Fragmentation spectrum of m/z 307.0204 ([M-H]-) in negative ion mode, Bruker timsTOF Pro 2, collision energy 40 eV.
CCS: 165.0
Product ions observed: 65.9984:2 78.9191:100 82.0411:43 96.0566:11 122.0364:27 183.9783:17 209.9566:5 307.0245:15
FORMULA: C12H13BrN4O
SMILES: Cc1ncn(CC(=O)Nc2ccc(Br)c(C)c2)n1
